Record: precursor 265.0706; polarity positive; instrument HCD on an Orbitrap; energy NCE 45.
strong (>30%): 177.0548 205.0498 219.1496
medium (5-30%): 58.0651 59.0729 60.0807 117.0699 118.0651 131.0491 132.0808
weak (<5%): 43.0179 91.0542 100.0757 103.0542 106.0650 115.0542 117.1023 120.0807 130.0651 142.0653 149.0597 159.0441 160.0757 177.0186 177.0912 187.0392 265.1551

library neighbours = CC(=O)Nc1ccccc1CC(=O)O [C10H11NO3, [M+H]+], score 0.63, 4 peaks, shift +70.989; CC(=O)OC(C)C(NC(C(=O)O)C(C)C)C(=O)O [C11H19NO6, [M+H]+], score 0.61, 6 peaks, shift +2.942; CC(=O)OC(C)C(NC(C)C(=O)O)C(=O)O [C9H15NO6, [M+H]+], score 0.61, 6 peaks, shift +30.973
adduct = [M+H]+
formula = C13H12O6
precursor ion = C13H13O6+
fragments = 205.0498 C11H9O4+; 177.0548 C10H9O3+; 131.0491 C9H7O+
